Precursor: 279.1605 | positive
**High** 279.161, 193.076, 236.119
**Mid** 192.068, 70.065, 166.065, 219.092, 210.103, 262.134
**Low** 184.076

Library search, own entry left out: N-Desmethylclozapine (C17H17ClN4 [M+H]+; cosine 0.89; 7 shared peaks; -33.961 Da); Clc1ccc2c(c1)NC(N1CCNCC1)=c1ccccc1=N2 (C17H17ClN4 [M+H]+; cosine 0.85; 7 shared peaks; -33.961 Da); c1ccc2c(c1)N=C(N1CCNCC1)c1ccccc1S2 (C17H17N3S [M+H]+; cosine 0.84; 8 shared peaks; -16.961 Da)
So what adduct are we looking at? [M+H]+
What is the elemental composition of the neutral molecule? C17H18N4
Label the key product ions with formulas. 236.119 C15H14N3+; 193.076 C13H9N2+; 192.068 C13H8N2+; 166.065 C12H8N+; 70.065 C4H8N+
Which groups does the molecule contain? secondary amine; aniline nitrogen; benzene ring; piperazine
Predicted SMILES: c1ccc2c(c1)N=C(N1CCNCC1)c1ccccc1N2
What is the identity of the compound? DREADD agonist 21
Instrument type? Orbitrap ID-X
Energy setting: stepped or merged NCE 20/45/60
